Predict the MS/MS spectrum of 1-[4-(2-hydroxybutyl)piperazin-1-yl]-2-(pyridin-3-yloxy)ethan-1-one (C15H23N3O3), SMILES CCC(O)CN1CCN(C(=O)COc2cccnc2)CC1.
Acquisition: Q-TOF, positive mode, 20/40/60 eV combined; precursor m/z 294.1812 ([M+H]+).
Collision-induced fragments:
**S (>30%)** 294.1815
**M (5-30%)** 84.0680, 97.0764, 139.0871, 276.1707
**W (<5%)** 68.0496, 70.0652, 78.0339, 83.0604, 96.0447, 99.0918, 234.1240
CCS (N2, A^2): 165.2
